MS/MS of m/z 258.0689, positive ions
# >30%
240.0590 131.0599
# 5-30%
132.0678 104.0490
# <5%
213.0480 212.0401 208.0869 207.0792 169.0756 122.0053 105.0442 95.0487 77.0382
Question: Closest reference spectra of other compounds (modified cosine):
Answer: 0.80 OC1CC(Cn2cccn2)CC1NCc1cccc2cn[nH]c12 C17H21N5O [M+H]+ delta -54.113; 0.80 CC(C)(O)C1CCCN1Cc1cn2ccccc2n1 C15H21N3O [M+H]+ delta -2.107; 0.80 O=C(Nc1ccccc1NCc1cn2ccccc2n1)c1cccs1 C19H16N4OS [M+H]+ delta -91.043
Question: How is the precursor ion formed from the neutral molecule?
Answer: [M+H]+
Question: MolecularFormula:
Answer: C13H11N3OS
Question: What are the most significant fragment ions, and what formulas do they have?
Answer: 240.0590 C13H10N3S+; 132.0678 C8H8N2+; 131.0599 C8H7N2+
Question: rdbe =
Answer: 10
Question: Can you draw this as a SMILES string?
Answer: ON=C(Cc1nc2ccccc2[nH]1)c1cccs1
Question: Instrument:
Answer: Orbitrap ID-X
Question: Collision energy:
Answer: 60% (normalized)
